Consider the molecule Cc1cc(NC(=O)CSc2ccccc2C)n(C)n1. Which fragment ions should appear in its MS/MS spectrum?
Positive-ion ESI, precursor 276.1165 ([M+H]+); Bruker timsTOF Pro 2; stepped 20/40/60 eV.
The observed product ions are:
#M/Z, Relative intensity, Annotation
83.061, 0.065, C4H7N2+
95.061, 0.136, C5H7N2+
96.056, 0.030, C4H6N3+
97.064, 0.134, 
109.077, 0.027, 
110.072, 0.583, C5H8N3+
112.088, 0.885, C5H10N3+
124.088, 0.116, C6H10N3+
137.043, 0.063, C8H9S+
138.067, 0.128, C6H8N3O+
152.082, 0.137, C7H10N3O+
276.117, 1.000, C14H18N3OS+
CCS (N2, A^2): 164.1
